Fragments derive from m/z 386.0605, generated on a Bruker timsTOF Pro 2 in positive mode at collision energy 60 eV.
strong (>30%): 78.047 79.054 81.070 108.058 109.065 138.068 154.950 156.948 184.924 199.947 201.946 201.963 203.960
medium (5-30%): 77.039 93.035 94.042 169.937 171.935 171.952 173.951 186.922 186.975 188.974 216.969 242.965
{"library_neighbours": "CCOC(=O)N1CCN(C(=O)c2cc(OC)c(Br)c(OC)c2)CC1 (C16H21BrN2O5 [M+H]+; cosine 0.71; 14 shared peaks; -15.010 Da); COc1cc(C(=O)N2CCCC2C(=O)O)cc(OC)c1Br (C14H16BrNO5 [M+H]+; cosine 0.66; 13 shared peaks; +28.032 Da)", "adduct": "[M+H]+", "neutral_mass": "385.0525", "formula": "C16H20BrNO5", "fragments": "201.963 C7H7BrO2+; 199.947 C7H5BrO2+; 154.950 C6H4Br+; 138.068 C8H10O2+; 109.065 C7H9O+; 108.058 C7H8O+; 81.070 C6H9+; 79.054 C6H7+", "smiles": "COc1cc(C(=O)NC2CCC(C(=O)O)CC2)cc(OC)c1Br"}
